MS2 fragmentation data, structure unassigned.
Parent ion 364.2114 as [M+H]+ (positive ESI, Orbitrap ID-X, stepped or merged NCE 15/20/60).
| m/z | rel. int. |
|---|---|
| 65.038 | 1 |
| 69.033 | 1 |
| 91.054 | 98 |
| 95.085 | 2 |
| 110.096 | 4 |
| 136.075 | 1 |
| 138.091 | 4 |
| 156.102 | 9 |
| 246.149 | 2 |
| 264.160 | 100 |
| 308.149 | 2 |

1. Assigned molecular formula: C20H29NO5
2. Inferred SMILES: C(O)(C(C)C(=O)OCc1ccccc1)C1CCCN1C(=O)OC(C)(C)C
